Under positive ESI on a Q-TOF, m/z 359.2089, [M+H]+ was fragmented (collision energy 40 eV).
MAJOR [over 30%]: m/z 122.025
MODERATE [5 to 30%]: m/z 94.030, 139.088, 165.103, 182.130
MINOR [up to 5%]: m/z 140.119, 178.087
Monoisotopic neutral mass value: 358.2005
What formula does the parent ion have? C19H27N4O3+
Propose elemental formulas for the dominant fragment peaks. 182.130 C9H16N3O+; 165.103 C9H13N2O+; 139.088 C7H11N2O+; 122.025 C6H4NO2+; 94.030 C5H4NO+
What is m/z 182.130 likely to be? C9H16N3O+
What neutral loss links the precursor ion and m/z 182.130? C10H11NO2
Q: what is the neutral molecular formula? C19H26N4O3
RDB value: 9
Which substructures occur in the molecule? amide; pyridine; piperidine
SMILES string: Cc1nnc(C2CCCN(C(=O)c3cccnc3OCC(C)C)C2C)o1
Common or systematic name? 3-[(2S,3S)-2-methyl-3-(5-methyl-1,3,4-oxadiazol-2-yl)piperidine-1-carbonyl]-2-(2-methylpropoxy)pyridine
